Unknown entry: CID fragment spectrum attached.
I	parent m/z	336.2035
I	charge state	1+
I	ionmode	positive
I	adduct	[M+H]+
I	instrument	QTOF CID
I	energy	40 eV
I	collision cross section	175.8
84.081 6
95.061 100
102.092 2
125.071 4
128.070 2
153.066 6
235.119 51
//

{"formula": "C16H25N5O3", "groups": "lactam; alcohol; urea; piperidine; imidazole", "smiles": "Cn1ccnc1CN1CCCC(NC(=O)N2CCCC(O)C2)C1=O", "name": "3-hydroxy-N-{1-[(1-methyl-1H-imidazol-2-yl)methyl]-2-oxopiperidin-3-yl}piperidine-1-carboxamide"}
